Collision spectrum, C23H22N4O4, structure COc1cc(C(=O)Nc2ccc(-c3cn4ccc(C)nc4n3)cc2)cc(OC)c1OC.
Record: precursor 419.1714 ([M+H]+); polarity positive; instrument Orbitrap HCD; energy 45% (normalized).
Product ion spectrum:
57.0696 ... 0.12
71.0852 ... 0.18
85.1008 ... 0.08
135.0438 ... 0.15 [C8H7O2+]
149.0230 ... 0.30 [C8H5O3+]
163.0386 ... 0.08 [C9H7O3+]
181.0494 ... 0.07 [C9H9O4+]
224.1056 ... 1.00
281.1398 ... 0.39
358.1422 ... 0.08
361.1290 ... 0.10 [C20H17N4O3+]
375.1448 ... 0.08 [C21H19N4O3+]
385.1293 ... 0.16 [C22H17N4O3+]
389.1242 ... 0.45 [C21H17N4O4+]
403.1400 ... 0.30 [C22H19N4O4+]
419.1713 ... 0.33 [C23H23N4O4+]
